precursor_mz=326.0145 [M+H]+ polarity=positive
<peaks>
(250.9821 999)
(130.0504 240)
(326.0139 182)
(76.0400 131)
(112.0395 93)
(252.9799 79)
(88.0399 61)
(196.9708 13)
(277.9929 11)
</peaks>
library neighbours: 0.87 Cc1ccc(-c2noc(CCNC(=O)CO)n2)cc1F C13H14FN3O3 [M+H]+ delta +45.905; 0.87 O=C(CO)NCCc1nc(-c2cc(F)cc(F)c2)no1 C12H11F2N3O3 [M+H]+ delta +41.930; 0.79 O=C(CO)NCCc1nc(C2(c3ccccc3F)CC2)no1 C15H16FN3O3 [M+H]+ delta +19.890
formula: C12H12BrN3O3
precursor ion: C12H13BrN3O3+
smiles: O=C(CO)NCCc1nc(-c2cccc(Br)c2)no1
name: N-{2-[3-(3-bromophenyl)-1,2,4-oxadiazol-5-yl]ethyl}-2-hydroxyacetamide
instrument: Bruker timsTOF Pro 2
collision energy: 20 eV
